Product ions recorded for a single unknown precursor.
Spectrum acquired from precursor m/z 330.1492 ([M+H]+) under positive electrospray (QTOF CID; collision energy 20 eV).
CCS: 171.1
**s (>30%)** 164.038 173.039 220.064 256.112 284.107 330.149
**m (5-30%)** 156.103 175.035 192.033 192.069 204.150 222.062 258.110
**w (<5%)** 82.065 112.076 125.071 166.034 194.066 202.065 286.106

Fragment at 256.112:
C11H18N3O2S+
Q: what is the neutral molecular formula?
C14H23N3O4S
Determine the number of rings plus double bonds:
5
Report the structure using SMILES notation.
CCOC(=O)C1CCCN(S(=O)(=O)c2c(C)nn(C)c2C)C1
So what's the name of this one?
ethyl 1-[(1,3,5-trimethyl-1H-pyrazol-4-yl)sulfonyl]piperidine-3-carboxylate
